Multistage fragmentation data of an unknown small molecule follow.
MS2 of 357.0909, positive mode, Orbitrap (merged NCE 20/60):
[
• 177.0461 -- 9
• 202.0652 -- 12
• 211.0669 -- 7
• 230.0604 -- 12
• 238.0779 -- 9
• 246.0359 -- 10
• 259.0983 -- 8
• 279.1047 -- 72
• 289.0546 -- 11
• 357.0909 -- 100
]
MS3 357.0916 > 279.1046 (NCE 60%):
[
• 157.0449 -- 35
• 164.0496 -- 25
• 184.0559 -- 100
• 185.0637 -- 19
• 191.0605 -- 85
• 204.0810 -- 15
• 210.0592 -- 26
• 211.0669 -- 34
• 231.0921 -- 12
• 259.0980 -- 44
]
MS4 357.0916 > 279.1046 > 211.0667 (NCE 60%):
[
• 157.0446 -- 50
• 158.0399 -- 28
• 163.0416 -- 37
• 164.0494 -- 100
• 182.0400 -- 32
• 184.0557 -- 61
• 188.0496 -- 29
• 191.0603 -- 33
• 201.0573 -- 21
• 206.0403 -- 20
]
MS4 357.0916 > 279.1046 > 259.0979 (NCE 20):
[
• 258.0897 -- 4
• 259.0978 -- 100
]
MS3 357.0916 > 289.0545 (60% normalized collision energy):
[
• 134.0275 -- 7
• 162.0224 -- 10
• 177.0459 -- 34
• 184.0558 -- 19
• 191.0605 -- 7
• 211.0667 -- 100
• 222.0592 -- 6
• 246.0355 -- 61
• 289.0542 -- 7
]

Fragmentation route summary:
C18H15ClFN4O+ -(C2H3ClO)-> C16H12FN4+ -(FH)-> C16H11N4+
C18H15ClFN4O+ -(C3H4N2)-> C15H11ClFN2O+
1. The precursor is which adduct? [M+H]+
2. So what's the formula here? C18H14ClFN4O
3. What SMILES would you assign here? c1c2c(cc(F)c1OC)C(c1ccccc1Cl)=NC1=C(C)NNC1=N2
